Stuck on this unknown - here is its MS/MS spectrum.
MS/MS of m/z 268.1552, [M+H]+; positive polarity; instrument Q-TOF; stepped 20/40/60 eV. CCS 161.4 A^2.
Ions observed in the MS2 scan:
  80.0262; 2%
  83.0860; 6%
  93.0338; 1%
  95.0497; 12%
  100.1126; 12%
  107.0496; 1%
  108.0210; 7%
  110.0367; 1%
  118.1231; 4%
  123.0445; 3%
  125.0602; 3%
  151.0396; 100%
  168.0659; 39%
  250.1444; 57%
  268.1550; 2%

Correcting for [M+H]+, the parent compound comes out at 268.1552 - 1.0073 = 267.1479 Da.
Against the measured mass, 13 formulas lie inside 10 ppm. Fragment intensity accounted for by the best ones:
C14H21NO4 +3.2 ppm, 100%
C12H23F2NOS +4.0 ppm, 88%
C12H18FN5O -6.0 ppm, 15%
C9H22ClN5O2 +6.4 ppm, 33%
C7H18FN7O3 +9.0 ppm, 68%
Checked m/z 108.0210 again - fits C6H4O2+ under C14H21NO4, nothing fits under C12H23F2NOS.
Taking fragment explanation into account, C14H21NO4 ranks highest (+3.2 ppm; RDBE 5).
Sub-formulas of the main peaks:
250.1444 C14H20NO3+, loss of water (H2O)
168.0659 C8H10NO3+, loss of C6H12O
151.0396 C8H7O3+, loss of C6H15NO
118.1231 C6H16NO+, loss of C8H6O3
108.0210 C6H4O2+, loss of C8H18NO2
100.1126 C6H14N+, loss of C8H8O4
95.0497 C6H7O+, loss of C8H15NO3
83.0860 C6H11+, loss of C8H11NO4
Proposed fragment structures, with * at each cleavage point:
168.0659 *NC(=O)c1ccc(OC)cc1O
151.0396 *C(=O)c1ccc(OC)cc1O
118.1231 *NC(C)(C)C(C)(C)O
108.0210 *Oc1ccc(*)c(O)c1
Best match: COc1ccc(C(=O)NC(C)(C)C(C)(C)O)c(O)c1 [C14H21NO4]
